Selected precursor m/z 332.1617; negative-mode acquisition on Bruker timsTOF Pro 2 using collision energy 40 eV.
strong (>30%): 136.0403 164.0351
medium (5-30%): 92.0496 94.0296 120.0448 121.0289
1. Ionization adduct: [M-H]-
2. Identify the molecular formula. C17H23N3O4
3. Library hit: 8-[2-(4-hydroxy-6-methyl-2-oxo-1,2-dihydropyridin-1-yl)acetyl]-2-methyl-2,8-diazaspiro[4.5]decan-1-one
4. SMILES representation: N1(C)CCC2(CCN(C(=O)Cn3c(C)cc(O)cc3=O)CC2)C1=O
